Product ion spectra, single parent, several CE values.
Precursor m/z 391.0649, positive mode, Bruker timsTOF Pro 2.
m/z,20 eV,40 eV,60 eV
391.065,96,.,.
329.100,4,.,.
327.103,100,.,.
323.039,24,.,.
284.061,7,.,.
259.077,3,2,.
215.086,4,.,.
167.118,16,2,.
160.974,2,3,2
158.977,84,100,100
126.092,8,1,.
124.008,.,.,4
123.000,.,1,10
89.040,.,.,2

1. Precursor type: [M+H]+
2. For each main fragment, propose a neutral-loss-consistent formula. 323.039 C12H17Cl2N2O2S+; 167.118 C9H15N2O+; 158.977 C7H5Cl2+
3. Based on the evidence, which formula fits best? C16H20Cl2N2O3S
4. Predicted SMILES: c1(Cl)cc(Cl)ccc1CS(=O)(=O)N1CCCN(C(=O)C2CC2)CC1
